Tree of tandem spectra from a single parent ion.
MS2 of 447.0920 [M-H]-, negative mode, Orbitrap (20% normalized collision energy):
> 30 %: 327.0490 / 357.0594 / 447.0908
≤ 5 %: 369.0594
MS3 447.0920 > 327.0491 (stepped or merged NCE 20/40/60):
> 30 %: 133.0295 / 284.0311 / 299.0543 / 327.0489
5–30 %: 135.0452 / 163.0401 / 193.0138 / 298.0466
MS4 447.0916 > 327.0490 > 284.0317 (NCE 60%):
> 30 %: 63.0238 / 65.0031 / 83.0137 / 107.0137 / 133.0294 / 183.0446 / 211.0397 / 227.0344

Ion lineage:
C21H19O11- -(C4H8O4)-> C17H11O7- -(C2H3O)-> C15H8O6-
Formula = C21H20O11
Class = Phenylpropanoids and polyketides > Flavonoids > Flavonoid glycosides
Smiles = O=c1cc(-c2ccc(O)c(O)c2)oc2c(C3OC(CO)C(O)C(O)C3O)c(O)cc(O)c12
Name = Orientin
Reported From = Passiflora incarnata, Vitex polygama, Trollius chinensis, Retama sphaerocarpa and others
